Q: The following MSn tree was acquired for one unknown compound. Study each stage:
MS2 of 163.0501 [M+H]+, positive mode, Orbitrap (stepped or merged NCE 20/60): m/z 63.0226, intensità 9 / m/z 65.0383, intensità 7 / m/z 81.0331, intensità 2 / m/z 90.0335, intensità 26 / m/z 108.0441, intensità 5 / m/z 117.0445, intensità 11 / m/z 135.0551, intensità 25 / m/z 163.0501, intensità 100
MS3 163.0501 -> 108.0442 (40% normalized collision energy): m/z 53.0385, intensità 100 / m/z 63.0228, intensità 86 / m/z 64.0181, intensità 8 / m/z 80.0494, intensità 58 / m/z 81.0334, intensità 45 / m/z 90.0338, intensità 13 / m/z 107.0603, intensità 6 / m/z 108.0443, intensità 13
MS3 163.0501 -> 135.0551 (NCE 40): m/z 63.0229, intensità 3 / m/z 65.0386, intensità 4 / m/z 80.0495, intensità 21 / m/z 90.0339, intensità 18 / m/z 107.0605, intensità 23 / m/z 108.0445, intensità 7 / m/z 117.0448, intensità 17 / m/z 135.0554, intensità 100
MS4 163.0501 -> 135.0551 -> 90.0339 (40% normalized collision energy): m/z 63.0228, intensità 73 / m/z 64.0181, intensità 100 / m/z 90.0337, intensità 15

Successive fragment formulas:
C8H7N2O2+ -(C2HNO)-> C6H6NO+
C8H7N2O2+ -(CO)-> C7H7N2O+ -(CH3NO)-> C6H4N+
formula	C8H6N2O2
smiles	O=C(O)c1cccn2ccnc12
